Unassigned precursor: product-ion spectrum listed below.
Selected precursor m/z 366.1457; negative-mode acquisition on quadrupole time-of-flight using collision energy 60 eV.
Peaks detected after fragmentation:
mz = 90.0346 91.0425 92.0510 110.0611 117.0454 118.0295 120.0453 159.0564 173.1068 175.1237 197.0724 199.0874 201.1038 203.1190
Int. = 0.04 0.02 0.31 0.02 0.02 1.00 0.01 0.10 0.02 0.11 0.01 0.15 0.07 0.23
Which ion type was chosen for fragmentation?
[M-H]-
Molecular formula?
C20H21N3O4
Annotated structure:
O=C(Cc1cccnc1)Nc1cccc(C(=O)N2CCCCC2C(=O)O)c1
